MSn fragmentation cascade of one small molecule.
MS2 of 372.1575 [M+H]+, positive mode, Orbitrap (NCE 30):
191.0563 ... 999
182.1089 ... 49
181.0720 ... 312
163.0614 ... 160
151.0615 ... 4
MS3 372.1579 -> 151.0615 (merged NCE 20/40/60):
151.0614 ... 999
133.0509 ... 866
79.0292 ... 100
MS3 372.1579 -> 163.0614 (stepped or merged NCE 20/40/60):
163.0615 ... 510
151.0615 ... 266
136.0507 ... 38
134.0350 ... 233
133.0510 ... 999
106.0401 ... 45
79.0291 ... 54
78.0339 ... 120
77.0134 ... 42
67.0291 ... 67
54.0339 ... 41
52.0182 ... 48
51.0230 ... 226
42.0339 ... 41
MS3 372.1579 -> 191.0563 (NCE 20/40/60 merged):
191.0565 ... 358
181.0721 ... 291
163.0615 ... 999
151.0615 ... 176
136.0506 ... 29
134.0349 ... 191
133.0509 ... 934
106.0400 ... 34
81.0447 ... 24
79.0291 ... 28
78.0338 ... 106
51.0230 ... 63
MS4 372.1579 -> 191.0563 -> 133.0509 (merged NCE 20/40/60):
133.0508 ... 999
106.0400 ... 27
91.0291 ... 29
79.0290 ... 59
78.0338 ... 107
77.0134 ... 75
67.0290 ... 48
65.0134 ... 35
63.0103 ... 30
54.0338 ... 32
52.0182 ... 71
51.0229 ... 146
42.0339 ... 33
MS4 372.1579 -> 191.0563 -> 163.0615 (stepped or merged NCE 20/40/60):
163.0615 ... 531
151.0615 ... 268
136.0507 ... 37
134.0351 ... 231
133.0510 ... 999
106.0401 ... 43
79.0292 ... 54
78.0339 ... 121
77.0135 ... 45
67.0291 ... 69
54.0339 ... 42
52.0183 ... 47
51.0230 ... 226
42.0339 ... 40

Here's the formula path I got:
C17H19FN7O2+ -(C11H12FN3O)-> C6H7N4O+
C17H19FN7O2+ -(C10H12FN3O)-> C7H7N4O+
C17H19FN7O2+ -(C9H12FN3)-> C8H7N4O2+ -(C2H2O2)-> C6H5N4+
C17H19FN7O2+ -(C9H12FN3)-> C8H7N4O2+ -(CO)-> C7H7N4O+
{"formula": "C17H18FN7O2", "smiles": "Cn1ncc2c(=O)n(CC(=O)N3CCN(c4cncc(F)c4)CC3)cnc21"}
